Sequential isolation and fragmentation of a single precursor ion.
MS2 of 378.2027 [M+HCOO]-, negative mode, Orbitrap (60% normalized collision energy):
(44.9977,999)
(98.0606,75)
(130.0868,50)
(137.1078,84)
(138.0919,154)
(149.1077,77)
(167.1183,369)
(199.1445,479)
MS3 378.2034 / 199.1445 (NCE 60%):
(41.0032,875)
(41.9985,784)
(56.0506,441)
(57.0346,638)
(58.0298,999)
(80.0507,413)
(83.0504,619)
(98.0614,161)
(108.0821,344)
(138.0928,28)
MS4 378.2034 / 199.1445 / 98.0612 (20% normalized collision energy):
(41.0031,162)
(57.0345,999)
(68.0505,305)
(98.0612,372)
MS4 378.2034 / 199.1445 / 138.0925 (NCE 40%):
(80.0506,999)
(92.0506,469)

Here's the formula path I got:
C19H28N3O5-, minus C9H9NO3 gives C10H19N2O2-, minus C5H11NO gives C5H8NO-
C19H28N3O5-, minus C9H9NO3 gives C10H19N2O2-, minus C2H7NO gives C8H12NO-
{"formula": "C18H27N3O3", "smiles": "COCC(C)NC(=O)C1CCCN(C(=O)Nc2cccc(C)c2)C1"}
